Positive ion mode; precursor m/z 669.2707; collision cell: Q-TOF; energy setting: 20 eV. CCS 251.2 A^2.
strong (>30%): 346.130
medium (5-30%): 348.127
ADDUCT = [2M+Na]+
FORMULA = C16H22ClN3O2
RDBE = 7
